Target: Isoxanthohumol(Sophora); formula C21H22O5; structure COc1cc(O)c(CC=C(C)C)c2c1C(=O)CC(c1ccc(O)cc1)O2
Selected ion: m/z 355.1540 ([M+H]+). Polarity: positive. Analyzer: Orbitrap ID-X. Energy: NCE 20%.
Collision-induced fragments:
355.1541 = 1000 (C21H23O5+)
299.0918 = 978 (C17H15O5+)
179.0341 = 906 (C9H7O4+)
235.0968 = 212 (C13H15O4+)
197.0447 = 122
147.0442 = 33 (C9H7O2+)
